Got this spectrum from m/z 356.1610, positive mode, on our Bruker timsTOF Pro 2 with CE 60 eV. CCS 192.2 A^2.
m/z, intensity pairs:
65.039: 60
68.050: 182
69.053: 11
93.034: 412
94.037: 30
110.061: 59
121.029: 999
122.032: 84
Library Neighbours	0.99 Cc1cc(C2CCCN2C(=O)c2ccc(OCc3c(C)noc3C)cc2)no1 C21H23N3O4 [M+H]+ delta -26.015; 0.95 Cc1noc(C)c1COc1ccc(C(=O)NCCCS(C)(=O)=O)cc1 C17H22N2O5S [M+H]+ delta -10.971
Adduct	[M+H]+
Candidate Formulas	C19H21N3O4 (+1.5 ppm), C12H18F5N7 (-1.9 ppm), C11H25N5O6S (+3.3 ppm), C14H30ClN3OS2 (+5.2 ppm); 59 CHNOPSFCl formulas within 10 ppm
Formula	C19H21N3O4
Smiles	C(=O)(c1ccc(OCc2c(C)noc2C)cc1)N(C)Cc1cc(C)on1
Name	4-[(3,5-dimethyl-1,2-oxazol-4-yl)methoxy]-N-methyl-N-[(5-methyl-1,2-oxazol-3-yl)methyl]benzamide
